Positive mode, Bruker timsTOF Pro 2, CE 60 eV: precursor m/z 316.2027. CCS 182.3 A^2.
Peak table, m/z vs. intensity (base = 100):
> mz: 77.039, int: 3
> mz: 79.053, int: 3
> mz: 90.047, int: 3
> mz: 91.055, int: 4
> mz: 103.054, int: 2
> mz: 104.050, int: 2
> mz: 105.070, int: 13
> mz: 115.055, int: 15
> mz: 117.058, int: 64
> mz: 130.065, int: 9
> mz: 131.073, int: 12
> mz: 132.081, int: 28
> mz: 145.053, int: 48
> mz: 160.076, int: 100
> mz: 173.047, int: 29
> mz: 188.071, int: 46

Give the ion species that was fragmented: [M+H]+
Identify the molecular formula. C18H25N3O2
Elucidated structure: CN(C)C1CCN(C(=O)c2ccc3c(c2)C(C)(C)C(=O)N3)CC1
